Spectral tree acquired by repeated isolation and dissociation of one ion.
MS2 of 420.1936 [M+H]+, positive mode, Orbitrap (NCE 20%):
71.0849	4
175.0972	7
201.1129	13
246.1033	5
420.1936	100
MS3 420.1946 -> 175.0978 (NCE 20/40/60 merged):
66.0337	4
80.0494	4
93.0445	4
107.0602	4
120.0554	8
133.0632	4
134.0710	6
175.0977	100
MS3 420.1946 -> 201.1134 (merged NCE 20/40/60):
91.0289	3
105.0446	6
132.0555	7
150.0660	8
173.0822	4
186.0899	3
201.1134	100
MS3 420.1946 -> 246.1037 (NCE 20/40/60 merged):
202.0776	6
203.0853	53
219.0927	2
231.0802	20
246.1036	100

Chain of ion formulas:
C22H23FN7O+ -(C13H12FN3O)-> C9H11N4+
C22H23FN7O+ -(C11H10FN3O)-> C11H13N4+
C22H23FN7O+ -(C9H10N4)-> C13H13FN3O+
What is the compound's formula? C22H22FN7O. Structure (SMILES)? COc1ccc(-c2ncnc(N3CCN(c4nccn5nc(C)cc45)CC3)c2F)cc1.
